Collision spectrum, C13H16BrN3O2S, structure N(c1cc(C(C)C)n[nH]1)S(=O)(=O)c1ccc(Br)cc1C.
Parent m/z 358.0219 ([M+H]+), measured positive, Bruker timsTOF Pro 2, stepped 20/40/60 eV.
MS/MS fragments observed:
80.0496 = 11
81.0570 = 6
83.0602 = 3
90.0468 = 3
93.0450 = 3
94.0654 = 3
110.0718 = 100
124.0875 = 40
125.0950 = 42
145.0761 = 3
168.9650 = 3
171.0790 = 3
198.1026 = 9
213.1264 = 15
249.9954 = 5
292.0446 = 5
358.0228 = 69
